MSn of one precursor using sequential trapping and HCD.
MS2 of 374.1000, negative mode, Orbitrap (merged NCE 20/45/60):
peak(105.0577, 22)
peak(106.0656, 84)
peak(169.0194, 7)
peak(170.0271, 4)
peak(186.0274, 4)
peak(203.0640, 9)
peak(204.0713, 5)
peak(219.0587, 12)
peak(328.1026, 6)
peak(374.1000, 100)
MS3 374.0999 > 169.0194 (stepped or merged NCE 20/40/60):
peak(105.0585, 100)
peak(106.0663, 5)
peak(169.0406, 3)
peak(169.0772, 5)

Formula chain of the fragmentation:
C18H20N3O2S2- -(C11H13N2S)-> C7H7NO2S-
adduct: [M-H]-
formula: C18H21N3O2S2
smiles: Cc1cccc(NS(=O)(=O)c2c(C)sc(C)c2-c2n[nH]c(C)c2C)c1
name: 4-(3,4-DIMETHYL-1H-PYRAZOL-5-YL)-2,5-DIMETHYL-N-(3-METHYLPHENYL)THIOPHENE-3-SULFONAMIDE
